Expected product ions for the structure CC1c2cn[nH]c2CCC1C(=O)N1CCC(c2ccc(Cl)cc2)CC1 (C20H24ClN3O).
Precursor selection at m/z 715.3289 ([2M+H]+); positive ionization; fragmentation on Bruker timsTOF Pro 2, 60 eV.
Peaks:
(135.093,0.04),(196.089,0.12),(222.067,0.05),(250.095,0.05),(358.168,1.00)
